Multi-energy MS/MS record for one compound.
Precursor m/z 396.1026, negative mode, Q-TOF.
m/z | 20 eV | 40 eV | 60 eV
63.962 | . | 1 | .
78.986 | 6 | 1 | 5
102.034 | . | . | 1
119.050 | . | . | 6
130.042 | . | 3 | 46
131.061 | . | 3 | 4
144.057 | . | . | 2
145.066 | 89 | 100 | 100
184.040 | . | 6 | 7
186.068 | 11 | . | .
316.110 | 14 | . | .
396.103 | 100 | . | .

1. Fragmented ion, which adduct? [M-H]-
2. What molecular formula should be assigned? C20H19N3O4S
3. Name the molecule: 3-(methanesulfonylmethyl)-N-[(1-methyl-1H-1,3-benzodiazol-2-yl)methyl]-1-benzofuran-2-carboxamide
4. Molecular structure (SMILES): c1ccc2c(CS(C)(=O)=O)c(C(=O)NCc3nc4ccccc4n3C)oc2c1
